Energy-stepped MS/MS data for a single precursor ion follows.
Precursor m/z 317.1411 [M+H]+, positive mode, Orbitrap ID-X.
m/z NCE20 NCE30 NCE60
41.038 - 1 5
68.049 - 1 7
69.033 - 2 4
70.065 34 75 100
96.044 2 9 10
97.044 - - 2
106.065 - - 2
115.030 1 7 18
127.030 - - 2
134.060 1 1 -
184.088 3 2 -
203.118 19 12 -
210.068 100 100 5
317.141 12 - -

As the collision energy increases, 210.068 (C9H9FN3O2+) gives way to 70.065 (C4H8N+) as the dominant ion.
1. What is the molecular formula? C16H17FN4O2
2. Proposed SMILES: Cc1ccc(NC(=O)N2CCC(Oc3ncc(F)cn3)C2)cc1
